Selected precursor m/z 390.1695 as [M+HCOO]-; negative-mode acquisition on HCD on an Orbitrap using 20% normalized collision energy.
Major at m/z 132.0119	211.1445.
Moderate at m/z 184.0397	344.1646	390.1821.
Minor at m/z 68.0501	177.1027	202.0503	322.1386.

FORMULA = C15H27N3O4S
SMILES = CC(C)N1C(=O)CN(C(=O)CC2(C)CCS(=O)(=O)N2)CC1(C)C
